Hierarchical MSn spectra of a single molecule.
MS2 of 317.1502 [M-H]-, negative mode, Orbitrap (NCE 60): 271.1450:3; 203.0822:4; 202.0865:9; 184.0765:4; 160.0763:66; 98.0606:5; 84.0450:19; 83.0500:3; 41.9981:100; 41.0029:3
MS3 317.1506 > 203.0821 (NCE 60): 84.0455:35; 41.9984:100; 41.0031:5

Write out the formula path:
C17H21N2O4- -(C6H10O2)-> C11H11N2O2-
1. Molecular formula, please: C17H22N2O4
2. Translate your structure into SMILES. O=C(NC1(CO)CCOCC1)c1cccc(N2CCCC2=O)c1
